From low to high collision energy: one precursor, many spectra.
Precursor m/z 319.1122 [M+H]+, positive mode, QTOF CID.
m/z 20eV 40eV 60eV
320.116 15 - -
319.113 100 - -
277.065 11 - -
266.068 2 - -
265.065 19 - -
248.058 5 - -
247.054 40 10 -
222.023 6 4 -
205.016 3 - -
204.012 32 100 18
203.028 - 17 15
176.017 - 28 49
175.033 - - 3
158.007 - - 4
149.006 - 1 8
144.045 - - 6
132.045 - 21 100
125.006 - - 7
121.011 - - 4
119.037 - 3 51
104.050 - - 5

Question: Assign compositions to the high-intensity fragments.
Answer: 277.065 C13H13N2O3S+; 265.065 C12H13N2O3S+; 247.054 C12H11N2O2S+; 204.012 C10H6NO2S+; 203.028 C10H7N2OS+; 176.017 C9H6NOS+
Question: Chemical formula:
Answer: C16H18N2O3S
Question: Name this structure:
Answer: 4-[4-(5-methyl-1,4-oxazepane-4-carbonyl)-1,3-thiazol-2-yl]phenol
Question: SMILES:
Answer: CC1CCOCCN1C(=O)c1csc(-c2ccc(O)cc2)n1
